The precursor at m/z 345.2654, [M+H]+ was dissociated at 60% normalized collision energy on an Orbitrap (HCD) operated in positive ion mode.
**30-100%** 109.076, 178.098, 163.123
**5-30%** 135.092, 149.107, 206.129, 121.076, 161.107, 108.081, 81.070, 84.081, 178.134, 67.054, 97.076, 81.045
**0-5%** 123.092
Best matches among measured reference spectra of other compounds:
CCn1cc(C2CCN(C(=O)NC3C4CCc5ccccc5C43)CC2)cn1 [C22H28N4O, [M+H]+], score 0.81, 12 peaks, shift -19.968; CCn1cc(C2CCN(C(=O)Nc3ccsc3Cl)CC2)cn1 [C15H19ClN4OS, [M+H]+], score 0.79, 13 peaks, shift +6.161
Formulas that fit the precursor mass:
C20H32N4O (+1.5 ppm), C17H33FN4O2 (-1.8 ppm), C20H40S2 (+2.8 ppm), C18H37N2O2P (-3.3 ppm), C19H37ClN2O (-3.8 ppm); 6 CHNOPSFCl formulas within 5 ppm
Write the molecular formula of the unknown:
C20H32N4O
Annotate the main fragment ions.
206.129 C11H16N3O+; 178.098 C9H12N3O+; 163.123 C10H15N2+; 161.107 C10H13N2+; 149.107 C9H13N2+; 135.092 C8H11N2+; 121.076 C7H9N2+; 109.076 C6H9N2+
Assign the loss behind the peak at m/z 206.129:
C9H17N
Functional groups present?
urea, piperidine, pyrazole
SMILES:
CCn1cc(C2CCN(C(=O)NCCC3=CCCCCC3)CC2)cn1
